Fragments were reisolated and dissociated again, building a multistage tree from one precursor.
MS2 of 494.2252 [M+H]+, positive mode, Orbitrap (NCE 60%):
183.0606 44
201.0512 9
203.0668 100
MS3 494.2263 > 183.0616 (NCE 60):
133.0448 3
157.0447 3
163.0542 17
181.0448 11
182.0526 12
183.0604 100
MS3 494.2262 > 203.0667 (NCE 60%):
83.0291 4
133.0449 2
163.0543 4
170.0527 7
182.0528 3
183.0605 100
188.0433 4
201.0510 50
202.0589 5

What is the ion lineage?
C28H30F2N3O3+ -(C15H21N3O3)-> C13H9F2+
Proposed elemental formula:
C28H29F2N3O3
Which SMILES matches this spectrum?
COC(=O)C(Cc1ccccc1)NC(=O)N1CCN(C(c2ccc(F)cc2)c2ccc(F)cc2)CC1
